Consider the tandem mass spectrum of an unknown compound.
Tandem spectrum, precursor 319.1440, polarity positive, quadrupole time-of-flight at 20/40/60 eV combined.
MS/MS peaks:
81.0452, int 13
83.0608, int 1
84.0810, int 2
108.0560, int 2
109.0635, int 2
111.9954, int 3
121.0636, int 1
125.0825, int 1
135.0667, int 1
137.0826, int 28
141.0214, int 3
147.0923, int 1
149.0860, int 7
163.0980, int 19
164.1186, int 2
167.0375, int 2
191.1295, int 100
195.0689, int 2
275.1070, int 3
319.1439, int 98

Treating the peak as [M+H]+ leaves a neutral of 319.1440 - 1.0073 = 318.1367 Da.
Mass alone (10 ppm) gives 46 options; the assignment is C15H19ClN6, error +2.4 ppm, RDBE 9.
What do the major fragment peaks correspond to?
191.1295 C10H15N4+, loss of C5H5ClN2
163.0980 C8H11N4+, loss of C7H9ClN2
137.0826 C6H9N4+, loss of C9H11ClN2
81.0452 C4H5N2+, loss of C11H15ClN4
Proposed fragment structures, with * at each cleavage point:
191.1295 *CC1CCCN1c1cc(NC)ncn1
137.0826 *CN(*)c1cc(NC)ncn1
81.0452 *c1cc(*)ncn1
Annotation: CNc1cc(N2CCCC2CNc2ccc(Cl)cn2)ncn1, C15H19ClN6
